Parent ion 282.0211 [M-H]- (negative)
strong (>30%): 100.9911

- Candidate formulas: C12H11Cl2N3O (+1.6 ppm), C13H8F3NOS (+1.8 ppm), C8H15ClN3O2PS (-9.7 ppm); 47 CHNOPSFCl formulas within 10 ppm
- Elemental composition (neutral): C12H11Cl2N3O
- Can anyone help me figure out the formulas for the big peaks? 100.9911 C3H2ClN2-
- Assign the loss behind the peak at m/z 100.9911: C9H8ClNO
- Best-matching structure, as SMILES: O=C(Cn1cc(Cl)cn1)NCc1ccc(Cl)cc1
- Which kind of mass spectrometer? Bruker timsTOF Pro 2
- Energy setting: 60 eV
- Collision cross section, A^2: 174.6
